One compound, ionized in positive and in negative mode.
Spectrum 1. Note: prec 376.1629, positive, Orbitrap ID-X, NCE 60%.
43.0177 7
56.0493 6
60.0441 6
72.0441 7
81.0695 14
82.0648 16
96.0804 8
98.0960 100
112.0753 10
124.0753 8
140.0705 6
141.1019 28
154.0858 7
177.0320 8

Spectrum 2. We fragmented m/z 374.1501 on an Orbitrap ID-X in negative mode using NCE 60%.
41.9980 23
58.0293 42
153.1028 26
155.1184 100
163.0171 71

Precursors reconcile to 375.1556 from 376.1629 as [M+H]+; 375.1574 from 374.1501 as [M-H]-.
formula	C17H21F4N3O2
fragments	from the [M+H]+ precursor, 141.1019 C7H13N2O+; 112.0753 C6H10NO+; 98.0960 C6H12N+; 82.0648 C5H8N+; 81.0695 C6H9+
smiles	CC(=O)NCC1CCN(C(=O)NCc2ccc(F)cc2C(F)(F)F)CC1
